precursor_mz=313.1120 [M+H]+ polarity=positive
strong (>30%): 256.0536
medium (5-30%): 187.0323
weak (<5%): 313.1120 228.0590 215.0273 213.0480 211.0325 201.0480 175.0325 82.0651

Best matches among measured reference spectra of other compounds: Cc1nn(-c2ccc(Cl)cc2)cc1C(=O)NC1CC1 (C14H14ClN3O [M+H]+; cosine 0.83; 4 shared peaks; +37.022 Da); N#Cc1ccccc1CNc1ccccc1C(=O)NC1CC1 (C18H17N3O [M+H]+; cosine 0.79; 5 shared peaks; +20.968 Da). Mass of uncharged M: 312.1045. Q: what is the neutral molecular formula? C16H16N4OS. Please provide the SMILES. CC(=NC1CC1)c1c(C)[nH]n(-c2nc3ccccc3s2)c1=O. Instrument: Orbitrap ID-X. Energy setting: 45% (normalized).
